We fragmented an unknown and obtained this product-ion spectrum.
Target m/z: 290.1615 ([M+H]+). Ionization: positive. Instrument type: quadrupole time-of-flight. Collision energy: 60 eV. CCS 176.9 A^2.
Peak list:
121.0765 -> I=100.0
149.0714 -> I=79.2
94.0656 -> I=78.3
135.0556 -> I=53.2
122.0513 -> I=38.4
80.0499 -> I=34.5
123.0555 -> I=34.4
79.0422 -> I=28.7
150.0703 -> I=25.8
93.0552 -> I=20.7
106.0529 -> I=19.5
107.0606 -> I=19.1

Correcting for [M+H]+, the parent compound comes out at 290.1615 - 1.0073 = 289.1542 Da.
Mass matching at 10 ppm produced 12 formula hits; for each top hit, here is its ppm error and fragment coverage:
C14H19N5O2 +1.2 ppm, 84%
C11H20FN5O3 -2.7 ppm, 63%
C9H20ClN9 +4.2 ppm, 68%
C12H24N3O3P -4.5 ppm, 63%
C12H18F3N5 +9.7 ppm, 53%
We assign C14H19N5O2, which fits the MS/MS peaks best (+1.2 ppm; RDBE = 8).
Fragment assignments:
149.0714 C8H9N2O+, loss of C6H11N3O
135.0556 C7H7N2O+, loss of C7H13N3O
123.0555 C6H7N2O+, loss of C8H13N3O
121.0765 C7H9N2+, loss of C7H11N3O2
80.0499 C5H6N+, loss of C9H14N4O2
Give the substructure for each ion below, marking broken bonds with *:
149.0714 *C(=O)c1ccc(N(C)C)nc1
123.0555 *C(C)(C)c1noc(C)n1
121.0765 *c1ccc(N(C)C)nc1
80.0499 *c1ccc(*)nc1
Confirmed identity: 6-(dimethylamino)-N-[2-(5-methyl-1,2,4-oxadiazol-3-yl)propan-2-yl]pyridine-3-carboxamide, C14H19N5O2, n1oc(C)nc1C(C)(C)NC(=O)c1ccc(N(C)C)nc1
